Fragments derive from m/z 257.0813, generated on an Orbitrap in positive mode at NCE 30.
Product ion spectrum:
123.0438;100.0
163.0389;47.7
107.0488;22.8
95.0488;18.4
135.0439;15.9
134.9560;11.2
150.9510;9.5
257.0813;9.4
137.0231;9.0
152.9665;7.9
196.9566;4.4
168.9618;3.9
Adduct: [M+H]+
Formula: C15H12O4
Groups: ketone, phenol, benzene ring
Smiles: O=C1c2ccc(O)cc2OCC1c1ccc(O)cc1
Name: s-dihydrodaidzein
